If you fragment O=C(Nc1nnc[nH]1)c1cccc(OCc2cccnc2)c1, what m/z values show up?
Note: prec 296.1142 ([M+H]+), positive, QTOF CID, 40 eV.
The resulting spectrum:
M/Z	height	ion
92.050	100	C6H6N+
93.058	63	C6H7N+
129.070	12
154.066	11	C11H8N+
156.081	60	C11H10N+
158.059	11
184.076	29	C12H10NO+
212.071	51	C13H10NO2+
